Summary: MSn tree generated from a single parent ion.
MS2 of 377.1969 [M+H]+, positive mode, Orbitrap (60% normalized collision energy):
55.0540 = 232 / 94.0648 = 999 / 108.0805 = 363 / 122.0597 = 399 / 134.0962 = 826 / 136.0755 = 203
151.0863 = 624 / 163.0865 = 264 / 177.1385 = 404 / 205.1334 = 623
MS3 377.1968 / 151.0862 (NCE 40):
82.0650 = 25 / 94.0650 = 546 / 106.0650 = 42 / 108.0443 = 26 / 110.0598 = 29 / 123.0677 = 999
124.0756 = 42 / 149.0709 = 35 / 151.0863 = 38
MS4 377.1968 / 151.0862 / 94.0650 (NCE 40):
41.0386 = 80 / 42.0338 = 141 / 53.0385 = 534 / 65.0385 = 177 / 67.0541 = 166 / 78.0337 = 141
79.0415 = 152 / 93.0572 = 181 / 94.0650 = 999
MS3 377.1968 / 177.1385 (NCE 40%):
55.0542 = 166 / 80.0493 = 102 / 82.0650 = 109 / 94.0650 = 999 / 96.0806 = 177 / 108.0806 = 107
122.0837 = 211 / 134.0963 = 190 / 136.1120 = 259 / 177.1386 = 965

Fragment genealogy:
C22H25N4O2+, minus C14H14N2O gives C8H11N2O+, minus C2H3NO gives C6H8N+
C22H25N4O2+, minus C11H8N2O2 gives C11H17N2+
Q: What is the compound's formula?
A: C22H24N4O2
Q: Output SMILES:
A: n1(C2CCN(Cc3ccn(C)c(=O)c3)CC2)nc(-c2ccccc2)ccc1=O
